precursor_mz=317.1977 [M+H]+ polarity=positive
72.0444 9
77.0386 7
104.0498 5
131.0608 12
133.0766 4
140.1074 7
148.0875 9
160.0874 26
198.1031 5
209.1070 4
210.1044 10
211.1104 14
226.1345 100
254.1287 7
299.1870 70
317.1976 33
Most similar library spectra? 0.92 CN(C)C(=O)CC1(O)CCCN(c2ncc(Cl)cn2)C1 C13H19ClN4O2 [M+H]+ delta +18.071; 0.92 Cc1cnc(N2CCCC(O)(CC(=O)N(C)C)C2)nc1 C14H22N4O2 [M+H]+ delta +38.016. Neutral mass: 316.1899. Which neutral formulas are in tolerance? C9H26ClFN8O (+0.7 ppm), C17H24N4O2 (+1.6 ppm), C12H24F4N4O (+5.7 ppm), C16H28O6 (+5.8 ppm); 18 CHNOPSFCl formulas within 10 ppm. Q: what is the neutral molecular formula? C17H24N4O2. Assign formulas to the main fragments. 299.1870 C17H23N4O+; 226.1345 C14H16N3+; 210.1044 C13H12N3+; 160.0874 C9H10N3+; 131.0608 C8H7N2+. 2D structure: Cc1cc(C)c(C#N)c(N2CCCC(O)(CC(=O)N(C)C)C2)n1. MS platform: Bruker timsTOF Pro 2. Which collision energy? 20/40/60 eV combined. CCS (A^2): 173.5.
